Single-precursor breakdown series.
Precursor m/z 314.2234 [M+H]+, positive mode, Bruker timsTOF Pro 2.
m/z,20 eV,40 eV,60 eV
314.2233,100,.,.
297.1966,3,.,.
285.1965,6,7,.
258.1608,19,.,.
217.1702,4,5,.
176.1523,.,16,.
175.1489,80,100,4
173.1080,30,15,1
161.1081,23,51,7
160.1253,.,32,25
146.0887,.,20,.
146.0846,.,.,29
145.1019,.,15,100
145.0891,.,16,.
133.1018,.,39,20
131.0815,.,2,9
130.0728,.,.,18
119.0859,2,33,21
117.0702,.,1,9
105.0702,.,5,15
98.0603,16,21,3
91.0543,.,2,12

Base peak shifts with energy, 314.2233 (C19H28N3O+) first, then 145.1019 (C11H13+) at the top of the ramp.
- Peak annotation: 258.1608 C15H20N3O+, 175.1489 C13H19+, 173.1080 C11H13N2+, 161.1081 C10H13N2+, 160.1253 C12H16+, 145.1019 C11H13+, 119.0859 C9H11+, 105.0702 C8H9+
- Molecular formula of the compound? C19H27N3O
- Structure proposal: Cc1cc(C(C)(C)C)cc(C)c1Cc1noc(C2CCNC2)n1
- Chemical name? 3-[(4-tert-butyl-2,6-dimethylphenyl)methyl]-5-[(3S)-pyrrolidin-3-yl]-1,2,4-oxadiazole
